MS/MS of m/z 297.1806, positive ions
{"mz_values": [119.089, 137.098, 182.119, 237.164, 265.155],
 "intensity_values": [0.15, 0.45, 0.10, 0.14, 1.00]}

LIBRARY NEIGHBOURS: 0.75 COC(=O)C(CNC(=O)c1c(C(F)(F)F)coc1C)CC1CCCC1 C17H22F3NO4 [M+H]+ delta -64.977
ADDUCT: [M+H]+
FORMULA: C15H24N2O4
FRAGMENTS: 265.155 C14H21N2O3+, 237.164 C13H21N2O2+, 182.119 C10H16NO2+, 137.098 C9H13O+
NEUTRAL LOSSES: CH4O (methanol) to 265.155
SMILES: N1CC(CC2CCCC2)C(=O)NC(CCC(=O)OC)C1=O
INSTRUMENT: Bruker timsTOF Pro 2
COLLISION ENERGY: 20 eV
CCS: 170.3
